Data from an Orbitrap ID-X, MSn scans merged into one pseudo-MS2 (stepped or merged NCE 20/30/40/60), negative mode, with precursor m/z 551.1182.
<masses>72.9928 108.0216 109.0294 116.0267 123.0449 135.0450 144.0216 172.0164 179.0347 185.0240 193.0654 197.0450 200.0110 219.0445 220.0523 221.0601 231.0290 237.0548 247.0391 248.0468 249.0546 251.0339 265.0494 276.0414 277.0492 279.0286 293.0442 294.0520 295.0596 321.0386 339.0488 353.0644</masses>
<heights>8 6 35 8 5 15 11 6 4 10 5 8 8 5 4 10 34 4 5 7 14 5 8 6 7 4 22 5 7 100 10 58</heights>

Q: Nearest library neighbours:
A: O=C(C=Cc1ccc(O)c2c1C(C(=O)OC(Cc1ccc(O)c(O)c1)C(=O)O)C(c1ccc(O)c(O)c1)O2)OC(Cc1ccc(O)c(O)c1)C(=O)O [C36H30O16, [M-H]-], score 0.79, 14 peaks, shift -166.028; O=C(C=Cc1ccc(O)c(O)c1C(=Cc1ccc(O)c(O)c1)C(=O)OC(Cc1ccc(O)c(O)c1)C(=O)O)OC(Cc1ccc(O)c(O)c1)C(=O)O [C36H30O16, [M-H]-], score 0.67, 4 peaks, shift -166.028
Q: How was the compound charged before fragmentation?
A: [M-H]-
Q: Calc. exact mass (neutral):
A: 552.1268
Q: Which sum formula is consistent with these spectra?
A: C28H24O12
Q: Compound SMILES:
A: COC(=O)C1c2c(C=CC(=O)OC(Cc3ccc(O)c(O)c3)C(=O)O)ccc(O)c2OC1c1ccc(O)c(O)c1
Q: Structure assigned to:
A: Monomethyl lithospermate
Q: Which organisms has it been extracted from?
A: Salvia miltiorrhiza, Lithospermum erythrorhizon
